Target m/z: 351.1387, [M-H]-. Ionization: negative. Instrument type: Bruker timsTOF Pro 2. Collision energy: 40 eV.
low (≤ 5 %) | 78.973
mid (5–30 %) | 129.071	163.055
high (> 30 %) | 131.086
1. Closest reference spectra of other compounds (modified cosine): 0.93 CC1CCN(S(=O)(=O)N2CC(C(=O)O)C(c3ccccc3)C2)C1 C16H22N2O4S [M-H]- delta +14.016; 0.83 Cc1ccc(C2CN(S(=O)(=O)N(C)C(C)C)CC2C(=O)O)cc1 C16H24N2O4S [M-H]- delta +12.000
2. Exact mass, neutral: 352.1457
3. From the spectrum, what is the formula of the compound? C17H24N2O4S
4. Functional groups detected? carboxylic acid; sulfonamide; benzene ring; pyrrolidine
5. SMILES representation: Cc1cccc(C2CN(S(=O)(=O)N(C)CC3CC3)CC2C(=O)O)c1
